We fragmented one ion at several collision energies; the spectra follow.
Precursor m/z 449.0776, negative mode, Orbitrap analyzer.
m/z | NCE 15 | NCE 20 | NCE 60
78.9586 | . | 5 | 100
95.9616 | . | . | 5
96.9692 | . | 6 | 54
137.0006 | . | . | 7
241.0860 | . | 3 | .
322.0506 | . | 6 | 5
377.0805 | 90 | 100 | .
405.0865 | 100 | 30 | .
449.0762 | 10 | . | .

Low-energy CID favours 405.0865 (C16H15FN6O4P-), whereas high-energy CID favours 78.9586 (O3P-).
1. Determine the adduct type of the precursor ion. [M-H]-
2. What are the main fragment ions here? 405.0865 C16H15FN6O4P-, 96.9692 H2O4P-, 78.9586 O3P-
3. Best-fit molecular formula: C17H16FN6O6P
4. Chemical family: Organoheterocyclic compounds > Pyridines and derivatives > Phenylpyridines
5. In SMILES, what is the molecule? Cn1nnc(-c2ccc(-c3ccc(N4CC(COP(=O)(O)O)OC4=O)cc3F)cn2)n1
6. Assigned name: Tedizolid phosphate
